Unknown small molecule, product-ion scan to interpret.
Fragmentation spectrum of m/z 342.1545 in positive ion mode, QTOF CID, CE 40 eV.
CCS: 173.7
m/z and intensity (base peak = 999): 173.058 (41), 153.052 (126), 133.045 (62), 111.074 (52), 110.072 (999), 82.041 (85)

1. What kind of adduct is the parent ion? [M+H]+
2. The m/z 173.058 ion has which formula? C9H8F3+
3. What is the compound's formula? C15H18F3N5O
4. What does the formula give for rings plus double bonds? 8
5. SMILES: CCn1ncc(CNC(=O)NC(C)c2ccccc2C(F)(F)F)n1
